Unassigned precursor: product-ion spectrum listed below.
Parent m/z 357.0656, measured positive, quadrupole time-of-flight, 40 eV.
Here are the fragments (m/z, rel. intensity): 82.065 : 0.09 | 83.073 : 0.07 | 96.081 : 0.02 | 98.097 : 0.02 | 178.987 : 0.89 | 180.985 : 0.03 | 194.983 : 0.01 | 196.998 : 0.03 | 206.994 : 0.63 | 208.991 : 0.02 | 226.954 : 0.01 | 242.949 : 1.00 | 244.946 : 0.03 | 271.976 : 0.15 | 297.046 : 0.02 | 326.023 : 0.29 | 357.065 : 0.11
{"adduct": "[M+H]+", "formula": "C13H16ClF3N2O2S", "smiles": "CNCC1CCN(S(=O)(=O)c2ccc(Cl)c(C(F)(F)F)c2)C1"}
